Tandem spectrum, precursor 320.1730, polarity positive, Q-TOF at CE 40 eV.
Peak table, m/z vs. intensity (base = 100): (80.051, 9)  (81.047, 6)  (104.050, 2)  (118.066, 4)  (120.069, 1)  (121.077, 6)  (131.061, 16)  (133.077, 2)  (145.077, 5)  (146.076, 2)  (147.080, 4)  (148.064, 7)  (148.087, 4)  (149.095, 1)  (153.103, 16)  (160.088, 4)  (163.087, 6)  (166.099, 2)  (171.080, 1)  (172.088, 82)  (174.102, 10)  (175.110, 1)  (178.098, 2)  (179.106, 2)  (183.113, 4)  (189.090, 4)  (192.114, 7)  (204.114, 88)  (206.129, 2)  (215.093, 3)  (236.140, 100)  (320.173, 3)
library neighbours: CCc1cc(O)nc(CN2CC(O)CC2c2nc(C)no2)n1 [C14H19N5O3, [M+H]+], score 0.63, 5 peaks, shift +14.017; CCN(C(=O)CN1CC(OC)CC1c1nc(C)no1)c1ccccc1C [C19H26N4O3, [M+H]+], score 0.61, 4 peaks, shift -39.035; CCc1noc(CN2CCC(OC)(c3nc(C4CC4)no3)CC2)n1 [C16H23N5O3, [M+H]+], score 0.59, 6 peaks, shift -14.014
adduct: [M+H]+
formula: C15H21N5O3
smiles: COCc1nc(C)cc(N2CC(OC)CC2c2nc(C)no2)n1
